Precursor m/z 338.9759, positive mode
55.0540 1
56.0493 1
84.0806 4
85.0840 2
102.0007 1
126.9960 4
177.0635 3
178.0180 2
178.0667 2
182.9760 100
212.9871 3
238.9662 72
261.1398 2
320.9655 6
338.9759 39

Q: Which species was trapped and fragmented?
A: [M+H]+
Q: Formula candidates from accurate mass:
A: C12H2Cl2F2N6 (+0.1 ppm), C6H7F4N4O2PS2 (+0.6 ppm), C8H7Cl2F3N2O5 (+0.6 ppm), C14H8Cl2N2O2S (+0.8 ppm); 51 CHNOPSFCl formulas within 5 ppm
Q: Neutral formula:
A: C14H8Cl2N2O2S
Q: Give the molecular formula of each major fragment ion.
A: 320.9655 C14H7Cl2N2OS+; 238.9662 C11H5Cl2O2+; 212.9871 C10H7Cl2O+; 182.9760 C9H5Cl2+; 126.9960 C4H3N2OS+
Q: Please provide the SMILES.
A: O=C(Nc1nccs1)c1ccc(-c2ccc(Cl)cc2Cl)o1
Q: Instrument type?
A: Orbitrap ID-X
Q: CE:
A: NCE 20/30/60 merged
